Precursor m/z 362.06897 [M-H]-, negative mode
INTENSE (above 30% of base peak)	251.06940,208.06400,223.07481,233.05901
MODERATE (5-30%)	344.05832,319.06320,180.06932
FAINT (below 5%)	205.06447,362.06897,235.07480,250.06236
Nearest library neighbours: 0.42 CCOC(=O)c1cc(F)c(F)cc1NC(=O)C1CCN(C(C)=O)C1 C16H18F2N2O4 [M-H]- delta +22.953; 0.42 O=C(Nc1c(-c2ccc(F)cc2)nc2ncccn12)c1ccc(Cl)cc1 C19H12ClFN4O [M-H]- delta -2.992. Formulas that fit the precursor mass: C11H18N5O5PS (-1.0 ppm), C21H9N5O2 (+1.7 ppm), C20H14ClN3O2 (-3.3 ppm); 57 CHNOPSFCl formulas within 5 ppm. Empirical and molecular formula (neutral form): C20H14ClN3O2. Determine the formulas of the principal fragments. 344.05832 C20H11ClN3O-, 251.06940 C14H9N3O2-, 223.07481 C13H9N3O-. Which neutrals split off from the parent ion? H2O (water) to 344.05832. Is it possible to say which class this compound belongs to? Phenylbenzimidazoles. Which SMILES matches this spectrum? NC(=O)c1ccc2nc(-c3ccc(Oc4ccc(Cl)cc4)cc3)[nH]c2c1. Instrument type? Orbitrap ID-X. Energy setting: 60% (normalized).
